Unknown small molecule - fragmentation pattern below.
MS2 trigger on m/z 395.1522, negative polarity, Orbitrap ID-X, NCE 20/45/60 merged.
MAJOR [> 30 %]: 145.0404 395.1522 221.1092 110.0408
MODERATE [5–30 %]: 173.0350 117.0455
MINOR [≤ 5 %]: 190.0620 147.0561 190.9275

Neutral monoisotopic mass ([M-H]-): 395.1522 + 1.0073 = 396.1595 Da
Considering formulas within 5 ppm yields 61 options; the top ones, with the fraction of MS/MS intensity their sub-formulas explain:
C21H21FN4O3 -0.7 ppm, 99%
C16H22ClFN8O +1.4 ppm, 99%
C15H22FN8O2P +1.9 ppm, 99%
Parsimony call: C21H21FN4O3 (-0.7 ppm, RDBE 13) beats C16H22ClFN8O, which covers the fragments equally but needs more heteroatom kinds.
Candidate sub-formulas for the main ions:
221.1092 C12H14FN2O-, loss of C9H6N2O2
190.0620 C9H8N3O2-, loss of C12H12FNO
173.0350 C9H5N2O2-, loss of C12H15FN2O
147.0561 C8H7N2O-, loss of C13H13FN2O2
145.0404 C8H5N2O-, loss of C13H15FN2O2
117.0455 C7H5N2-, loss of C14H15FN2O3
110.0408 C6H5FN-, loss of C15H15N3O3
The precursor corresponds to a C21H21FN4O3 species with structure O=C(Nc1cccc(F)c1)C1CCN(C(=O)Cn2c(=O)[nH]c3ccccc32)CC1.
